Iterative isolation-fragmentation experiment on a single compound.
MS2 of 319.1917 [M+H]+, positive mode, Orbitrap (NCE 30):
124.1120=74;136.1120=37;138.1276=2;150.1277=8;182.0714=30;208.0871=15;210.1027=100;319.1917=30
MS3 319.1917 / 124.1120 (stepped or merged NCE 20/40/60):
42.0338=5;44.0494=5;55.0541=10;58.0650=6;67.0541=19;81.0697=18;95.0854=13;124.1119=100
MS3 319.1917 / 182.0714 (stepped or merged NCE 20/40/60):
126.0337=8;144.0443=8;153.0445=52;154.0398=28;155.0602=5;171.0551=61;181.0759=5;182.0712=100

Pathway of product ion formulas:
C20H23N4+, minus C12H9N3 gives C8H14N+
C20H23N4+, minus C9H15N gives C11H8N3+
1. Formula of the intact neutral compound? C20H22N4
2. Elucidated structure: N#Cc1cc(N2CC(N3CC4CCCC4C3)C2)nc2ccccc12
3. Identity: 2-(3-{octahydrocyclopenta[c]pyrrol-2-yl}azetidin-1-yl)quinoline-4-carbonitrile
